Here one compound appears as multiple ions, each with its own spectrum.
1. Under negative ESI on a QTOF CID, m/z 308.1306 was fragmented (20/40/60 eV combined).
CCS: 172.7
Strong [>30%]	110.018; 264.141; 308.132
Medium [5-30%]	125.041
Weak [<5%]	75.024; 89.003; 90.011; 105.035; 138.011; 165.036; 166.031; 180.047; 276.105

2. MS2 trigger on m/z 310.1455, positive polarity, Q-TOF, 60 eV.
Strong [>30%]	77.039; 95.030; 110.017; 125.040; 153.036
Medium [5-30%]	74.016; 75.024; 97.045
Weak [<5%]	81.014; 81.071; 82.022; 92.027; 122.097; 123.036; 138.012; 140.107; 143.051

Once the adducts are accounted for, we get 309.1379 from 308.1306 as [M-H]-, 309.1382 from 310.1455 as [M+H]+.
{"formula": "C16H20FNO4", "fragments": "from the [M-H]- precursor, 264.141 C15H19FNO2-, 166.031 C8H5FNO2-, 125.041 C7H6FO-, 110.018 C6H3FO-, 105.035 C7H5O-", "smiles": "COc1ccc(C(=O)N2CCCCC2CCC(=O)O)cc1F"}
